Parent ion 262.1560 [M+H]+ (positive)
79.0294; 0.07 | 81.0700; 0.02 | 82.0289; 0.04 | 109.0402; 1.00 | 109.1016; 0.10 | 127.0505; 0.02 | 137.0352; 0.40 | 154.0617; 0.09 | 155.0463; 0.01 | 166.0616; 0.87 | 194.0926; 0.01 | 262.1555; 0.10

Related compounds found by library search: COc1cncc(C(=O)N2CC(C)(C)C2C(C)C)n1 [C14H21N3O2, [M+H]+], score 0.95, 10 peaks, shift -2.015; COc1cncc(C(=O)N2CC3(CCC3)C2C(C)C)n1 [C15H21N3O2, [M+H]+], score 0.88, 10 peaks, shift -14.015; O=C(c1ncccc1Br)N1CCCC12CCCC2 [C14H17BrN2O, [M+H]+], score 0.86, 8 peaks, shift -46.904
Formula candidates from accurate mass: C7H19N9S (+1.2 ppm), C14H19N3O2 (+3.8 ppm), C9H20ClN7 (+7.1 ppm); 9 CHNOPSFCl formulas within 10 ppm
Best-fit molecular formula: C14H19N3O2
Assign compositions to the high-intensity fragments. 166.0616 C7H8N3O2+, 137.0352 C6H5N2O2+, 109.0402 C5H5N2O+
Q: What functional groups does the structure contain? amide; methoxy
Translate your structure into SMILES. C(=O)(c1cncc(OC)n1)N1CC(C)(C)C1C1CC1
Instrument: Bruker timsTOF Pro 2
Energy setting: 20/40/60 eV combined
